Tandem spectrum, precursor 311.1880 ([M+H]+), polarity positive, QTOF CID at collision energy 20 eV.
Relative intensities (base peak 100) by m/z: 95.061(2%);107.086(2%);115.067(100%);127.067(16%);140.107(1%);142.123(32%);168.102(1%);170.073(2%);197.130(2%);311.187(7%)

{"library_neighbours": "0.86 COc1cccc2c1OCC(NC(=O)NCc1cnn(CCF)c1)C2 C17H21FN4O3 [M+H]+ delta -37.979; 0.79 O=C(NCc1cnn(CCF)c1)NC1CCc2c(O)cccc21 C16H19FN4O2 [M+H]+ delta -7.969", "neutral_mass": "310.1805", "candidate_formulas": "C15H23FN4O2 (+0.7 ppm), C13H28FN2O3P (-4.6 ppm), C8H20F2N10O (+5.7 ppm); 22 CHNOPSFCl formulas within 10 ppm", "formula": "C15H23FN4O2", "fragments": "142.123 C8H16NO+, 127.067 C6H8FN2+, 115.067 C5H8FN2+", "groups": "urea, pyrazole", "smiles": "O=C(NCc1cnn(CCF)c1)NC1CCC2(CC1)COC2"}
